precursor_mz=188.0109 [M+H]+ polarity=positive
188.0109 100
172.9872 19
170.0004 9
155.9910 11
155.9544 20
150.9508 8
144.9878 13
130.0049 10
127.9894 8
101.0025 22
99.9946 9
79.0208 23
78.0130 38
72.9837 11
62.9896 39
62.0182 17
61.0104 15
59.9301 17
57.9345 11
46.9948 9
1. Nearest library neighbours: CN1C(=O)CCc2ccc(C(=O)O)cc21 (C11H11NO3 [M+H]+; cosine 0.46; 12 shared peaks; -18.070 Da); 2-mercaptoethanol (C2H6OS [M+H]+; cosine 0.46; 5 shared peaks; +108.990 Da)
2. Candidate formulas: C7H6ClNO3 (0.0 ppm), C6H6NO4P (+1.0 ppm), C5H8ClF2NS (+1.2 ppm); 5 CHNOPSFCl formulas within 5 ppm
3. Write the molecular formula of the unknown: C7H6ClNO3
4. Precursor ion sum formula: C7H7ClNO3+
5. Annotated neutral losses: CH3 (a methyl radical) to 172.9872; H2O (water) to 170.0004
6. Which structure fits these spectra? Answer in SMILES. COc1nccc(C(=O)O)c1Cl
7. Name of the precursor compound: 3-Chloro-2-methoxyisonicotinic acid
8. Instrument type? Orbitrap ID-X, MSn scans merged into one pseudo-MS2
9. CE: merged NCE 20/40/45/60
